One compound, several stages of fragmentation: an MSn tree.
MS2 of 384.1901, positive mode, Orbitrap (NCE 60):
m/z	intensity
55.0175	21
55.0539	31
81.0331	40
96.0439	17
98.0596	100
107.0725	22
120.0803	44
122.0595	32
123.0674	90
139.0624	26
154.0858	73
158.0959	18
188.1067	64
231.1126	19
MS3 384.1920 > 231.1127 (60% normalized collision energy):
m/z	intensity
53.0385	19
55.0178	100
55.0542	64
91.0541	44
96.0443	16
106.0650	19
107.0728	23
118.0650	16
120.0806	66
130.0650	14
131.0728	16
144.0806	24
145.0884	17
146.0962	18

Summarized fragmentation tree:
C21H26N3O4+ -(C8H11NO2)-> C13H15N2O2+
Adduct	[M+H]+
Formula	C21H25N3O4
Smiles	COc1ccc(NC(=O)NCC2CC(=O)N(c3ccc(C)cc3)C2)cc1OC
